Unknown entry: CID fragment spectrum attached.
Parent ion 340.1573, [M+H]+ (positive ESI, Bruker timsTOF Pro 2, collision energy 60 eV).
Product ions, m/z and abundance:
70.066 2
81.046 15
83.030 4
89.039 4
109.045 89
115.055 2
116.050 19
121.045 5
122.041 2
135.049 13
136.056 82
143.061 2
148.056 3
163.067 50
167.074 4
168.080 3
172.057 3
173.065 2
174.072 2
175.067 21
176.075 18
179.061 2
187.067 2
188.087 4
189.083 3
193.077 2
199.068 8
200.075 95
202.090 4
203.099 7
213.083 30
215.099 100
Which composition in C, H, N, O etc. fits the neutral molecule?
C18H18FN5O
Translate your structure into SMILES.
O=C(Cc1ccn[nH]1)N1CCCC1c1nc(-c2ccccc2F)c[nH]1
